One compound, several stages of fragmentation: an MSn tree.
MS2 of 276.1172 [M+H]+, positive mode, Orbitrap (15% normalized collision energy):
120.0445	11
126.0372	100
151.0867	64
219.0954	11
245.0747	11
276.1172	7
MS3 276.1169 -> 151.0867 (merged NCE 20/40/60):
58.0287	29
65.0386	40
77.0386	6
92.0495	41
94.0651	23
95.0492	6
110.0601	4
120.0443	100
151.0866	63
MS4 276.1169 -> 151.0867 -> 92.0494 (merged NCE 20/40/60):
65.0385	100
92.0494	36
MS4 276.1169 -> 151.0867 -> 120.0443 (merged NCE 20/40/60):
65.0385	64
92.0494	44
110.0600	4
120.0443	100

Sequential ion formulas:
C14H18N3OS+ -(C6H7NS)-> C8H11N2O+ -(C2H5NO)-> C6H6N+
C14H18N3OS+ -(C6H7NS)-> C8H11N2O+ -(CH5N)-> C7H6NO+
What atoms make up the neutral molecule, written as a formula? C14H17N3OS
Candidate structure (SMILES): CNC(=O)c1ccc(NCc2nc(C)c(C)s2)cc1
